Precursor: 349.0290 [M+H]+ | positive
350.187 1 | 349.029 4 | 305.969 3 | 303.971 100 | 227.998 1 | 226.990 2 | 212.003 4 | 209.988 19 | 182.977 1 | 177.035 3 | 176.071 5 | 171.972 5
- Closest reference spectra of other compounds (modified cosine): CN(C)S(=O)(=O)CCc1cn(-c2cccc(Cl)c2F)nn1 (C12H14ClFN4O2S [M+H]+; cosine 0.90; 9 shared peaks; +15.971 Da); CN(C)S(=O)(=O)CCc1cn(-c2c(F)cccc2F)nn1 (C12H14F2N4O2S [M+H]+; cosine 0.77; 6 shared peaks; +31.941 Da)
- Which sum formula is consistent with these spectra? C12H14Cl2N4O2S
- Assigned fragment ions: 303.971 C10H8Cl2N3O2S+
- Structural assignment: CN(C)S(=O)(=O)CCc1cn(-c2cccc(Cl)c2Cl)nn1
- Instrument: Bruker timsTOF Pro 2
- Which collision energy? 20 eV
- Collision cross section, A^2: 175.2
